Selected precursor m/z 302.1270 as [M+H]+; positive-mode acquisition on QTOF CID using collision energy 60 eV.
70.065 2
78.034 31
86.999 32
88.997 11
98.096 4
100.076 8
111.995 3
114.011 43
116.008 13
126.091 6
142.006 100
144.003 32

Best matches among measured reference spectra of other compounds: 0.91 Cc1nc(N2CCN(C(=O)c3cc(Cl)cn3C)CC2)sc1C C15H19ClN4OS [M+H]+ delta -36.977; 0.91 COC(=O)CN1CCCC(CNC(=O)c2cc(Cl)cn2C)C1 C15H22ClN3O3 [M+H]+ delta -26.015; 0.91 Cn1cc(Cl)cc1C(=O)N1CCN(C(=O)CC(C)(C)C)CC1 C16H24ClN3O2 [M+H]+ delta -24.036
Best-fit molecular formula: C13H20ClN3O3
Assign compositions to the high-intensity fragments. 142.006 C6H5ClNO+; 114.011 C5H5ClN+; 78.034 C5H4N+
Write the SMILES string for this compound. n1(C)cc(Cl)cc1C(=O)NCC(O)CN1CCOCC1
